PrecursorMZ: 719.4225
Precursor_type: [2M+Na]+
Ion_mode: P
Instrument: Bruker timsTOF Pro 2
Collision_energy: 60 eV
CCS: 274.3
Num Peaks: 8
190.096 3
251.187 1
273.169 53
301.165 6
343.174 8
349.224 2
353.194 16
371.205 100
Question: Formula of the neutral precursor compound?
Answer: C18H28N4O3
Question: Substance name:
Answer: 2-[1-(1-hydroxycyclobutanecarbonyl)piperidin-3-yl]-5-[methyl(propan-2-yl)amino]-2,3-dihydropyridazin-3-one
Question: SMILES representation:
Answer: CC(C)N(C)c1cnn(C2CCCN(C(=O)C3(O)CCC3)C2)c(=O)c1
